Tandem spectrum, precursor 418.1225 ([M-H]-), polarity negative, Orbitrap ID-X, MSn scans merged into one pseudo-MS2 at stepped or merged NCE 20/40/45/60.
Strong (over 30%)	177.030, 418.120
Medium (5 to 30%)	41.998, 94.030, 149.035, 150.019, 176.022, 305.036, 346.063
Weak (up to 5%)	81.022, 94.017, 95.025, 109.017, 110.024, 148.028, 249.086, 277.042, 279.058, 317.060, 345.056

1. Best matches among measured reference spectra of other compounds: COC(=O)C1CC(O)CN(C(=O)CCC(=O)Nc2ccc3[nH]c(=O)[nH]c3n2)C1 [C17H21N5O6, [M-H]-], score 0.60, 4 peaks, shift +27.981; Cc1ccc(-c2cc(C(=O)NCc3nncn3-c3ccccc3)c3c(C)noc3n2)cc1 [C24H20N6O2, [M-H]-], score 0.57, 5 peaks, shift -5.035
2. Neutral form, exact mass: 419.1293
3. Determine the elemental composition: C20H19F2N3O5
4. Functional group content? amide; lactam; benzene ring; pyridine; aryl fluoride
5. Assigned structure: C1COC2Cn3cc(C(=O)NCc4ccc(F)cc4F)c(=O)c(O)c3C(=O)N2C1C
6. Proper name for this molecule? Dolutegravir
